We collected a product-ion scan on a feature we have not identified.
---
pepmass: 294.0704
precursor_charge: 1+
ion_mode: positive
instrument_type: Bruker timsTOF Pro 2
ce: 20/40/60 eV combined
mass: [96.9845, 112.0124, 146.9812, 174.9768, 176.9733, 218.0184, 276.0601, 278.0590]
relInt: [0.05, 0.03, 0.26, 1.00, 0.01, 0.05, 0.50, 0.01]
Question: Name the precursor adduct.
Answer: [M+H]+
Question: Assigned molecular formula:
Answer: C12H14ClF2NO3
Question: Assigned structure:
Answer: CN(CC(CO)CO)C(=O)c1cc(F)c(Cl)cc1F
